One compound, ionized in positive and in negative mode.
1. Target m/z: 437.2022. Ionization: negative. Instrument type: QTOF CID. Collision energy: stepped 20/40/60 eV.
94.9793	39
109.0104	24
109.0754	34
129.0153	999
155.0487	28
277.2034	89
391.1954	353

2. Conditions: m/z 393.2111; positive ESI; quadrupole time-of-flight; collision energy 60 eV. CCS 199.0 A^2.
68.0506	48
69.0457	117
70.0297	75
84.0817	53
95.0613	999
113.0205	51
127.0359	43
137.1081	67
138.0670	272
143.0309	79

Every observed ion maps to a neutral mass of 392.2040 from 437.2022 as [M+HCOO]-, 392.2038 from 393.2111 as [M+H]+.
From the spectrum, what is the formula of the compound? C20H26F2N4O2
Can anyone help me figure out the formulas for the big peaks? from the [M+HCOO]- precursor, 391.1954 C20H25F2N4O2-; 129.0153 C6H3F2O-; 109.0754 C6H9N2-
Write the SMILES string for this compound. CC(NC(=O)N1CCC(Oc2ccc(F)cc2F)CC1)c1cnn(C(C)C)c1
